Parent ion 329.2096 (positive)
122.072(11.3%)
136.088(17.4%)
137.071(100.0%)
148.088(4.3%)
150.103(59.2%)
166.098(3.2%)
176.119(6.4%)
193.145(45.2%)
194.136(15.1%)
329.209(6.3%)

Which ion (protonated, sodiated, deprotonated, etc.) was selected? [M+H]+
State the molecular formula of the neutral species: C17H24N6O
What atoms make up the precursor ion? C17H25N6O+
Report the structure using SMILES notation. CCCc1cc(C(=O)N2CCCN(c3ccc(C)nn3)CC2)[nH]n1
Title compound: 1-(6-methylpyridazin-3-yl)-4-(3-propyl-1H-pyrazole-5-carbonyl)-1,4-diazepane
Instrument: Bruker timsTOF Pro 2
CE: 40 eV
Collision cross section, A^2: 177.5
